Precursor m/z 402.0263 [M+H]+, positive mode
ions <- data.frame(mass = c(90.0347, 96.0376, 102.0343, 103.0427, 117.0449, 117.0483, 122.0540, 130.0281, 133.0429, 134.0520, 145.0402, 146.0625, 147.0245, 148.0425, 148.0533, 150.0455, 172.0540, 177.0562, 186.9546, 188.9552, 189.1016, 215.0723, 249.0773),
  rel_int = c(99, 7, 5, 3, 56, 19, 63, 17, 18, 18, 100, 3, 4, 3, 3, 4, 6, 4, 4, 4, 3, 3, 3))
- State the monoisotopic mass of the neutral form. 401.0175
- Which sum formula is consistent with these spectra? C18H13BrFN3O2
- Any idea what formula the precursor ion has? C18H14BrFN3O2+
- What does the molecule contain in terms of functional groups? amide; benzene ring; aryl fluoride; aryl bromide
- Resolved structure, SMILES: O=C(NC1CC1c1ccc(Br)c(F)c1)c1n[nH]c(=O)c2ccccc12
- Instrument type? Bruker timsTOF Pro 2
- Collision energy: 60 eV
- Collision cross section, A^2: 186.4
